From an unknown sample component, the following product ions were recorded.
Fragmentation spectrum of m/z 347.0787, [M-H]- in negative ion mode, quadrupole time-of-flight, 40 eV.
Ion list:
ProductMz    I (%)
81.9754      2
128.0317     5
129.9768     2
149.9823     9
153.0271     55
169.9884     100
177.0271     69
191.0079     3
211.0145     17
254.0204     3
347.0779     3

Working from [M-H]-: M = 347.0787 + 1.0073 = 348.0860 Da.
Mass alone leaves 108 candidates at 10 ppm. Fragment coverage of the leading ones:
C16H14F2N4OS +1.0 ppm, 100%
C15H16ClF3N2O2 +2.1 ppm, 100%
C13H15F3N4O2S -2.3 ppm, 100%
C13H13ClN8O2 +2.8 ppm, 99%
C14H19F2N2O2PS -3.8 ppm, 100%
No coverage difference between C16H14F2N4OS and C15H16ClF3N2O2 was observed; formula = C16H14F2N4OS (+1.0 ppm, RDBE 11).
Fragment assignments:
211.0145 C9H5F2N2S-, loss of C7H8N2O
128.0317 C6H4F2N-, loss of C10H9N3OS
Confirmed: N#CC1CCC(NC(=O)c2csc(Nc3cc(F)cc(F)c3)n2)C1 (C16H14F2N4OS).
